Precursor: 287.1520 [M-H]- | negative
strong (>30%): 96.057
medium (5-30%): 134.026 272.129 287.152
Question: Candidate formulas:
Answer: C8H20N10S (-0.1 ppm), C12H21FN4O3 (-1.7 ppm), C15H20N4O2 (+2.3 ppm), C12H24ClF3N2 (+4.4 ppm), C10H21ClN8 (+5.2 ppm); 15 CHNOPSFCl formulas within 10 ppm
Question: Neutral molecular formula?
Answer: C15H20N4O2
Question: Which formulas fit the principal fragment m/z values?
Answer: 272.129 C14H16N4O2-; 134.026 C7H4NO2-; 96.057 C4H6N3-
Question: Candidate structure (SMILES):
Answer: COc1ccc(NC(=O)CC(C)n2nc(C)nc2C)cc1
Question: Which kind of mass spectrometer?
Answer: Bruker timsTOF Pro 2
Question: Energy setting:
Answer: 20/40/60 eV combined
Question: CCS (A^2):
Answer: 177.8
